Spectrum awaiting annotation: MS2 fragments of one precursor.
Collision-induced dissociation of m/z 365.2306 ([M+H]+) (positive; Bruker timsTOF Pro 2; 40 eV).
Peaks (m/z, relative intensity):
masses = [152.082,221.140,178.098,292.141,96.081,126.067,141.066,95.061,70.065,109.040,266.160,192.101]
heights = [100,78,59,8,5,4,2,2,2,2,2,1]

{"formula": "C17H28N6O3", "smiles": "C(=O)(NC(=O)NC(C)(C)C)C(C)N1CCN(c2nccc(OC)n2)CC1", "name": "3-tert-butyl-1-{2-[4-(4-methoxypyrimidin-2-yl)piperazin-1-yl]propanoyl}urea"}
